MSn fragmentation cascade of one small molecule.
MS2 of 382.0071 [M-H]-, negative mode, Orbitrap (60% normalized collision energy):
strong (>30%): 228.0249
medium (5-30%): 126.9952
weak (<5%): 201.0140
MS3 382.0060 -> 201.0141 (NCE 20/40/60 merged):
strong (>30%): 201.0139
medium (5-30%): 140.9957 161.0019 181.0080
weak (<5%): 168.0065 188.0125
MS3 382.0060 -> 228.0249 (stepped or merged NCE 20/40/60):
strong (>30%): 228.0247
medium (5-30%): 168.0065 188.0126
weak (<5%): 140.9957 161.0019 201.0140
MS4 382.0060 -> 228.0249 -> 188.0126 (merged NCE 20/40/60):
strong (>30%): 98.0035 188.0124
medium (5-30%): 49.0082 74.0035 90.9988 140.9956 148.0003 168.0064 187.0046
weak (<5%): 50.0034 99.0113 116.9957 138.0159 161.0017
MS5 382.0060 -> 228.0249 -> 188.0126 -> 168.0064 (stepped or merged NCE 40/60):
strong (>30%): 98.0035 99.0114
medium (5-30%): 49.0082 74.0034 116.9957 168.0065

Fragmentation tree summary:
C15H7ClF6NO2- -(C7H3ClO2)-> C8H4F6N- -(F2H2)-> C8H2F4N- -(FH)-> C8HF3N-
{"formula": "C15H8ClF6NO2", "class": "Benzenoids > Benzene and substituted derivatives > Anilides", "smiles": "O=C(Nc1cc(C(F)(F)F)cc(C(F)(F)F)c1)c1cc(Cl)ccc1O"}
